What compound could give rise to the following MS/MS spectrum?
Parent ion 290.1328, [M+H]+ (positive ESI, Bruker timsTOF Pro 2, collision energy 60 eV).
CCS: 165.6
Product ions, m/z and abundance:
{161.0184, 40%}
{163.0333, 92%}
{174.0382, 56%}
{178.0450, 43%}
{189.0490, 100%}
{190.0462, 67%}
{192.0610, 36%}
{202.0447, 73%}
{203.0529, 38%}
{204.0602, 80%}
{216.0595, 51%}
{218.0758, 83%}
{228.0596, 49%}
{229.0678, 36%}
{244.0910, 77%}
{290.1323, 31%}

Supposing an [M+H]+ ion, M works out to 290.1328 - 1.0073 = 289.1255 Da.
Formula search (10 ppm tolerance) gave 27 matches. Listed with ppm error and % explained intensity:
C9H18F3N3O4 +2.0 ppm, 85%
C15H19N3OS +2.2 ppm, 100%
C13H21FNO3P +4.2 ppm, 83%
C12H17F2N3O3 +6.0 ppm, 79%
C8H16FN9S +7.5 ppm, 88%
The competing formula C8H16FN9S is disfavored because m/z 190.0462, explained by C15H19N3OS as C9H8N3S+, is not a subformula ion of it.
The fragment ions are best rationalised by C15H19N3OS (delta +2.2 ppm, RDBE 8).
Subformula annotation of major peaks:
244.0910 C13H14N3S+, loss of C2H6O
218.0758 C11H12N3S+, loss of C4H8O
204.0602 C10H10N3S+, loss of C5H10O
202.0447 C10H8N3S+, loss of C5H12O
190.0462 C9H8N3S+, loss of C6H12O
189.0490 C10H9N2S+, loss of C5H11NO
163.0333 C8H7N2S+, loss of C7H13NO
Fragment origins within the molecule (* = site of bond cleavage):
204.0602 *N(*)c1ncnc2sc3c(c12)CCCC3
202.0447 *N(*)c1ncnc2sc3c(c12)CCCC3
189.0490 *c1ncnc2sc3c(c12)CCCC3
In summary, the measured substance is OC1CCCN(c2ncnc3sc4c(c23)CCCC4)C1, of composition C15H19N3OS.
